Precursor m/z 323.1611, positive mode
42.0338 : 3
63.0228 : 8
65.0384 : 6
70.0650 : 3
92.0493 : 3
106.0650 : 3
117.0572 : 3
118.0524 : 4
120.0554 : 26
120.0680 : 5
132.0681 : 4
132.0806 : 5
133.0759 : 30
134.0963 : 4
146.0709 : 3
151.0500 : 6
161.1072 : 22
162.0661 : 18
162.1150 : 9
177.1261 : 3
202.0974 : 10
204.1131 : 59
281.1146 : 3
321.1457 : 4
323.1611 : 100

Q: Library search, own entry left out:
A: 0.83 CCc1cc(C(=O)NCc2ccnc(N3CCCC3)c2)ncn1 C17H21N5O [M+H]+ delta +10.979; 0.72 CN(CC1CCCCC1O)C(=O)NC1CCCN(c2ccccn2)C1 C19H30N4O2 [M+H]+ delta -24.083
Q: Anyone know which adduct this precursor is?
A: [M+H]+
Q: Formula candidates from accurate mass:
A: C17H18N6O (-1.2 ppm), C16H28ClFOS (+1.5 ppm), C19H21F3O (-1.9 ppm), C16H22N2O5 (+3.0 ppm), C14H19FN6O2 (-4.7 ppm); 18 CHNOPSFCl formulas within 5 ppm
Q: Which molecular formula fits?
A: C17H18N6O
Q: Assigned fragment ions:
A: 204.1131 C11H14N3O+, 162.0661 C8H8N3O+, 161.1072 C10H13N2+, 133.0759 C8H9N2+, 120.0554 C6H6N3+
Q: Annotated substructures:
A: amide; pyridine; pyrrolidine; imidazole
Q: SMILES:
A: O=C(NCc1ccnc(N2CCCC2)c1)c1ccc2nccn2n1
Q: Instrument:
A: Orbitrap ID-X, MSn scans merged into one pseudo-MS2
Q: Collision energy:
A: stepped or merged NCE 20/40/60
